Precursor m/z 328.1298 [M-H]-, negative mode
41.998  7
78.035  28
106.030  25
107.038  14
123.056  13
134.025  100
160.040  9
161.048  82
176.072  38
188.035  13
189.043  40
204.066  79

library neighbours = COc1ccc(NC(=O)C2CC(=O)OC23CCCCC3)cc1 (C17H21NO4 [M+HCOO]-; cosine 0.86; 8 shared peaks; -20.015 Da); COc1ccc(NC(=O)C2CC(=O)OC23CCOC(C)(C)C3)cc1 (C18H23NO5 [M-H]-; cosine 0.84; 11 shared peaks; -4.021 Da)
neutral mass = 329.1376
candidate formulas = C15H21F2N3OS (-0.8 ppm), C13H23F3NO3P (+0.9 ppm), C17H19N3O4 (-1.5 ppm), C17H22ClF2NO (+3.9 ppm), C12H22F3N3O2S (-4.3 ppm); 23 CHNOPSFCl formulas within 5 ppm
formula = C17H19N3O4
smiles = COc1ccc(NC(=O)CCC(=O)NN=Cc2ccc(C)o2)cc1
instrument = Orbitrap ID-X, MSn scans merged into one pseudo-MS2
collision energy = NCE 15/20/40/60 merged
